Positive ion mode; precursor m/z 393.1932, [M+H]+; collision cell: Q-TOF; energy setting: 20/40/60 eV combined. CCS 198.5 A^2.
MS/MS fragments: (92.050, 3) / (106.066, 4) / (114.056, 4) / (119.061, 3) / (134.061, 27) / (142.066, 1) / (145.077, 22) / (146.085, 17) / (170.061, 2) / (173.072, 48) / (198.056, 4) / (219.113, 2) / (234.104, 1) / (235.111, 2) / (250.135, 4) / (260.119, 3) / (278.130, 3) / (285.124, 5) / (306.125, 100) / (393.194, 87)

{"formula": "C22H24N4O3", "smiles": "Cc1cc(C(=O)N2CCOCC2)ccc1NCc1cc(=O)n2cccc(C)c2n1"}
